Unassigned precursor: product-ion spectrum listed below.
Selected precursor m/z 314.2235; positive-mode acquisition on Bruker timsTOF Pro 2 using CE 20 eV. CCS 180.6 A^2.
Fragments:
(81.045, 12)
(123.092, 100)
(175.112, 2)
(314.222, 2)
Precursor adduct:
[M+H]+
From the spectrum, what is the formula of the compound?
C19H27N3O
What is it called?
[(6-methoxy-1,2,3,4-tetrahydronaphthalen-1-yl)methyl]({[1-(propan-2-yl)-1H-pyrazol-4-yl]methyl})amine
Connectivity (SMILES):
C1CCC(CNCc2cnn(C(C)C)c2)c2ccc(OC)cc21
